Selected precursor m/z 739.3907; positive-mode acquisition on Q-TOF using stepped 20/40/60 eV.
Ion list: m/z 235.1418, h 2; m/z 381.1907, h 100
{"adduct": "[2M+Na]+", "formula": "C19H26N4O3", "name": "N-[(tert-butylcarbamoyl)methyl]-N-ethyl-3-(4-oxo-1,4-dihydrocinnolin-1-yl)propanamide", "smiles": "CCN(CC(=O)NC(C)(C)C)C(=O)CCn1ncc(=O)c2ccccc21"}
